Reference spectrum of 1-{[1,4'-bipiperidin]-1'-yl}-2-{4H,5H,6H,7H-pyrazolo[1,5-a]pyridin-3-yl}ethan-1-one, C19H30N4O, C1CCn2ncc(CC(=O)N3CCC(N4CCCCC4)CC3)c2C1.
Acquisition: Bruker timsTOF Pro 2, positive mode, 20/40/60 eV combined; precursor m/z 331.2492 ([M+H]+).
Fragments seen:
DOMINANT [30-100%]: 135.093 [C8H11N2+] 163.088 [C9H11N2O+] 331.250 [C19H31N4O+] | INTERMEDIATE [5-30%]: 107.061 [C6H7N2+] | MINOR [0-5%]: 84.082 [C5H10N+] 169.171 [C10H21N2+] 246.160 [C14H20N3O+]
Ion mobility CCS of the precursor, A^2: 173.9
